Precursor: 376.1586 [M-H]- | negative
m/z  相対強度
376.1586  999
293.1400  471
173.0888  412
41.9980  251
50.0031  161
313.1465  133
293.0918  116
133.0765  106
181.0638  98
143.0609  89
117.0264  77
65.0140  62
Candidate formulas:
C18H21F2N5O2 (-1.2 ppm), C17H28FNO5S (-3.6 ppm), C15H22F3N5O3 (-4.2 ppm); 40 CHNOPSFCl formulas within 5 ppm
Molecular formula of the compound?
C18H21F2N5O2
Annotate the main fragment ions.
313.1465 C17H18FN4O-; 293.1400 C17H17N4O-; 293.0918 C15H11N5O2-; 173.0888 C8H11F2N2-; 143.0609 C9H7N2-; 133.0765 C8H9N2-; 50.0031 C3N-; 41.9980 CNO-
Mass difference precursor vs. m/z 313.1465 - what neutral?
CH2FNO
What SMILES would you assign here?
CC(C)Cn1ncc(C(=O)Nc2ccc3c(c2)CCN3C(N)=O)c1C(F)F
Instrument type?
Orbitrap ID-X
Energy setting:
merged NCE 20/30/60
